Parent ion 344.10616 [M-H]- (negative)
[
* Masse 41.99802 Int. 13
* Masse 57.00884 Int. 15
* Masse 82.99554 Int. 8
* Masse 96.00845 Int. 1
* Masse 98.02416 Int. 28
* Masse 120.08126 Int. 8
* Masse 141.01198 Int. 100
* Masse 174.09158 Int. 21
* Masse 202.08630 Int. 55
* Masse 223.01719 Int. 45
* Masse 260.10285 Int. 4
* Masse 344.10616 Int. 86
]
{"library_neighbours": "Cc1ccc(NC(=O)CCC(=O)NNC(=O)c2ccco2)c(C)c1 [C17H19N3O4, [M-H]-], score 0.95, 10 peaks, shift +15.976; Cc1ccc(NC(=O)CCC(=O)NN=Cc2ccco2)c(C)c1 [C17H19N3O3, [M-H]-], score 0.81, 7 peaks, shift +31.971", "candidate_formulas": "C15H21FNO5P (-2.0 ppm), C10H24N3O6PS (+3.2 ppm), C17H19N3O3S (-3.7 ppm); 36 CHNOPSFCl formulas within 5 ppm", "formula": "C17H19N3O3S", "fragments": "223.01719 C9H7N2O3S-; 202.08630 C12H12NO2-; 141.01198 C5H5N2OS-", "diagnostic_ions": "41.99802 = cyanate", "smiles": "Cc1ccc(NC(=O)CCC(=O)NNC(=O)c2cccs2)cc1C", "instrument": "Orbitrap ID-X", "collision_energy": "merged NCE 20/30/60"}
